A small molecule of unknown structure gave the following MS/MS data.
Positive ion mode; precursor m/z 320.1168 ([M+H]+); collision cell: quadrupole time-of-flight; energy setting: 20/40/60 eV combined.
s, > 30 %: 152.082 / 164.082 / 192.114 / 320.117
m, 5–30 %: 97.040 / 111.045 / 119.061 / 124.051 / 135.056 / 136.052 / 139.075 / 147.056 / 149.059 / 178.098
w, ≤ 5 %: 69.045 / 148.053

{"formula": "C16H18ClN3O2", "groups": "aniline nitrogen; benzene ring; pyrrolidine; aryl chloride", "name": "3-[3-(2-chlorophenoxy)pyrrolidin-1-yl]-1-ethyl-1,2-dihydropyrazin-2-one", "smiles": "CCn1ccnc(N2CCC(Oc3ccccc3Cl)C2)c1=O"}
